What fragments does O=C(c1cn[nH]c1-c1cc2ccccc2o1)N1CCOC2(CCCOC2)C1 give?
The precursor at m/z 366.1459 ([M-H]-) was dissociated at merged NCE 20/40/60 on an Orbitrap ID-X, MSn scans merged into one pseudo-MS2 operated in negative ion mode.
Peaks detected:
49.008, 10% (C4H-) | 65.014, 5% (C3HN2-) | 65.998, 9% (C3NO-) | 74.004, 11% | 101.040, 13% (C8H5-) | 126.035, 5% | 129.035, 12% | 142.030, 8% | 154.030, 10% | 154.042, 24% | 155.050, 5% | 181.041, 29% (C11H5N2O-) | 182.025, 20% | 183.056, 92% (C11H7N2O-) | 209.036, 57% (C12H5N2O2-) | 366.146, 100% (C20H20N3O4-)
